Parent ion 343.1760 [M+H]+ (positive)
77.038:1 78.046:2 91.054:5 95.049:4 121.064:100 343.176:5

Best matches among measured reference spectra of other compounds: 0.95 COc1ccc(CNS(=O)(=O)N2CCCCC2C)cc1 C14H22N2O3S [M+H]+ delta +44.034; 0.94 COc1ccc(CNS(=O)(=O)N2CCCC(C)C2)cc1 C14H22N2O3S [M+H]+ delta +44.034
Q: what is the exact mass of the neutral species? 342.1692
Formulas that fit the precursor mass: C13H23ClN8O (+1.1 ppm), C18H22N4O3 (-1.4 ppm), C11H19FN10O2 (+3.1 ppm), C12H28Cl2N6O (-4.2 ppm), C15H23FN4O4 (-4.7 ppm); 25 CHNOPSFCl formulas within 5 ppm
Formula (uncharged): C18H22N4O3
Exercise: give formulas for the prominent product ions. 121.064 C8H9O+; 95.049 C6H7O+; 91.054 C7H7+
Translate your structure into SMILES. COc1ccc(Cn2ccc(NC(=O)C3(C)CCC(=O)NC3)n2)cc1
Instrument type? Orbitrap ID-X
Energy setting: NCE 15/20/60 merged
